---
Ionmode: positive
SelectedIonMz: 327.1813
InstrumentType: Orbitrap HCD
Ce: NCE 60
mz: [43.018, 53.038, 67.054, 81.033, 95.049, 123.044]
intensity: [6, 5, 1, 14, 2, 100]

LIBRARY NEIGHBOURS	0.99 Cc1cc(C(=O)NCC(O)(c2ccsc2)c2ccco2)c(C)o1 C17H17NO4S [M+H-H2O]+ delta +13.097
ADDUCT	[M+H]+
CANDIDATE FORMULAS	C18H30OS2 (+0.7 ppm), C18H22N4O2 (-0.8 ppm), C15H26ClF3N2 (+1.1 ppm), C15H31FO2S2 (-2.8 ppm), C13H22F4N4O (+3.2 ppm); 17 CHNOPSFCl formulas within 5 ppm
FORMULA	C18H22N4O2
FRAGMENTS	123.044 C7H7O2+, 81.033 C5H5O+, 53.038 C4H5+
SMILES	Cc1ccnc(N2CC3CN(C(=O)c4cc(C)oc4C)CC3C2)n1
